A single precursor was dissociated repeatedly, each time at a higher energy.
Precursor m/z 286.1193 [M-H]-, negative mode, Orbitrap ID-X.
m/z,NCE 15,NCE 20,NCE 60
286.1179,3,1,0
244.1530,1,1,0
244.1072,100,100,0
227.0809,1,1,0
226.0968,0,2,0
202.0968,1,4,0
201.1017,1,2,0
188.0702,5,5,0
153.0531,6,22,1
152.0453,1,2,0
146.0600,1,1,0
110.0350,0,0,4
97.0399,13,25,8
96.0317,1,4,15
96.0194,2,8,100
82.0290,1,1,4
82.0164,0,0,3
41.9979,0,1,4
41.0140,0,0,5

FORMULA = C15H17N3O3
SMILES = CC(=O)NC(Cc1ccccc1)C(=O)Nc1cc(C)on1
